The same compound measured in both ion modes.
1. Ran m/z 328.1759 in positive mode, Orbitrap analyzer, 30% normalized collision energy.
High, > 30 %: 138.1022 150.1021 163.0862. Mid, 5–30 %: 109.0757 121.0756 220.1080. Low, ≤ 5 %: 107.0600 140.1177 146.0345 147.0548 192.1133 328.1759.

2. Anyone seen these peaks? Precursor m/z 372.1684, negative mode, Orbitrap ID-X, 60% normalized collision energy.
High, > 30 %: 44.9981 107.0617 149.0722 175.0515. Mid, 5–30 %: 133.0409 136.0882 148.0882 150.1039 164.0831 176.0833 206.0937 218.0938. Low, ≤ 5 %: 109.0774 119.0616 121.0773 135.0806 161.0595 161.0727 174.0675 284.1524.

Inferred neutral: 327.1686 from 328.1759 as [M+H]+; 327.1702 from 372.1684 as [M+HCOO]-
Q: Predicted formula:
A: C17H21N5O2
Q: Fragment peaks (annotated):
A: from the [M+H]+ precursor, 220.1080 C11H14N3O2+, 163.0862 C9H11N2O+, 150.1021 C8H12N3+, 138.1022 C7H12N3+, 109.0757 C6H9N2+
Q: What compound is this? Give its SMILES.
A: [nH]1ncc2c1C(C)CN(CC(=O)Nc1cccc(NC(C)=O)c1)C2
